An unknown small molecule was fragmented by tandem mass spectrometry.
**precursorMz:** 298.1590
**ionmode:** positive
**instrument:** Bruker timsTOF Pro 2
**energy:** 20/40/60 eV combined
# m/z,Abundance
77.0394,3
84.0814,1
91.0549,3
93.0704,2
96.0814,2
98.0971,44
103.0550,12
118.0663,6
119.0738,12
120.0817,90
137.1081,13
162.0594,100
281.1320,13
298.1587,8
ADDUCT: [M+H]+
NEUTRAL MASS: 297.1511
FRAGMENTS: 162.0594 C6H12NO2S+, 120.0817 C8H10N+, 98.0971 C6H12N+
DIAGNOSTIC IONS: 91.0549 = benzyl/tropylium; 77.0394 = phenyl
FORMULA: C14H23N3O2S
SMILES: NC(CNS(=O)(=O)CC1CCNCC1)c1ccccc1
